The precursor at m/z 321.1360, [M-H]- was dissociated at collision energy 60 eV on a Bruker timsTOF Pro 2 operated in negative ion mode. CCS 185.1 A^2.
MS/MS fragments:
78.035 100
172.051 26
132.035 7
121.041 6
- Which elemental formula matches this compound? C18H18N4O2
- Precursor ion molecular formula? C18H17N4O2-
- Which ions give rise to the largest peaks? 172.051 C9H6N3O-; 132.035 C7H4N2O-; 121.041 C6H5N2O-; 78.035 C5H4N-
- What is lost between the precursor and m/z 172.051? C9H11NO
- Detected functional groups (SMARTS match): amide, benzene ring, pyridine
- Name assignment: N-[2-methyl-1-(3-phenyl-1,2,4-oxadiazol-5-yl)propyl]pyridine-4-carboxamide
- Enter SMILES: CC(C)C(NC(=O)c1ccncc1)c1nc(-c2ccccc2)no1
